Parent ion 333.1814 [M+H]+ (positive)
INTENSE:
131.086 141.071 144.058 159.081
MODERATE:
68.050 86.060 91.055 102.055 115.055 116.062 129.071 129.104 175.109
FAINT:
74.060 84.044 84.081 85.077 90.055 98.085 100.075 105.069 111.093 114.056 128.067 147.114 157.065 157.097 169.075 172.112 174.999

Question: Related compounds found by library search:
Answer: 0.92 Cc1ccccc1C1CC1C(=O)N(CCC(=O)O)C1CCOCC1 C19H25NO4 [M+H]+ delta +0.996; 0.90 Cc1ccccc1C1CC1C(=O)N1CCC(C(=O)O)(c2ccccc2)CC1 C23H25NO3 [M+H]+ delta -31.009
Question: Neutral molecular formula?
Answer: C18H24N2O4
Question: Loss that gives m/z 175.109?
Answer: C11H10O
Question: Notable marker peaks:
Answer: 91.055 = benzyl/tropylium
Question: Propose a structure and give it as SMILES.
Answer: Cc1ccccc1C1CC1C(=O)N1CC(O)C(N(C)CC(=O)O)C1
Question: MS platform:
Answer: Bruker timsTOF Pro 2
Question: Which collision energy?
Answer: 40 eV
Question: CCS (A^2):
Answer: 180.9
